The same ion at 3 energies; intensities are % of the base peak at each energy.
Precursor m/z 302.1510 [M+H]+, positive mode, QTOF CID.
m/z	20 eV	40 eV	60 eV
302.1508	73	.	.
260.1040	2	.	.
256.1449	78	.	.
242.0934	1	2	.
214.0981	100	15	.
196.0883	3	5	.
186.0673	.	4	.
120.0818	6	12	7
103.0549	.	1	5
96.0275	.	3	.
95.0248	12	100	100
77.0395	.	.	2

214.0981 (C12H12N3O+) rules the low-energy spectrum, and 95.0248 (C4H3N2O+) rules the high-energy one.
{"fragments": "256.1449 C15H18N3O+, 214.0981 C12H12N3O+, 120.0818 C8H10N+, 95.0248 C4H3N2O+", "formula": "C16H19N3O3", "smiles": "n1(CCC)nccc1C(=O)Nc1cccc(C(C)C(=O)O)c1"}
